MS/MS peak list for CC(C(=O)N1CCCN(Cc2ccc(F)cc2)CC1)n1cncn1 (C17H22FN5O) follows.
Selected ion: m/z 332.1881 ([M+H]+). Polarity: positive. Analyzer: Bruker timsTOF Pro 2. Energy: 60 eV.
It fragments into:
High | 109.045
Mid | 83.030
